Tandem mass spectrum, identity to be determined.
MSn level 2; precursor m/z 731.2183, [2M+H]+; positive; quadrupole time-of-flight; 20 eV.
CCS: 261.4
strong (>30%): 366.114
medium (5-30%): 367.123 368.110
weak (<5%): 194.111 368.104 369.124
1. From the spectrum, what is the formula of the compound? C16H19N3O5S
2. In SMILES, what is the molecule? COc1ccccc1-n1cc(S(=O)(=O)N2CCCCC2C(=O)O)cn1
3. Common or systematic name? 1-{[1-(2-methoxyphenyl)-1H-pyrazol-4-yl]sulfonyl}piperidine-2-carboxylic acid
